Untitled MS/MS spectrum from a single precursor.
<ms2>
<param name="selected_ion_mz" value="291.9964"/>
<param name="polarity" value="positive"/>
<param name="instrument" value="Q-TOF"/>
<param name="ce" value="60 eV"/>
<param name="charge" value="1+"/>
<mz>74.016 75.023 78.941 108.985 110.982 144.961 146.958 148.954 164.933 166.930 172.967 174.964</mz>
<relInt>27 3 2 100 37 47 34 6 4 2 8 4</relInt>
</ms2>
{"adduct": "[M+H-H2O]+", "formula": "C11H13Cl2NO3S", "groups": "alcohol, sulfonamide, benzene ring, aryl chloride", "smiles": "CN(C1(CO)CC1)S(=O)(=O)c1cc(Cl)cc(Cl)c1"}
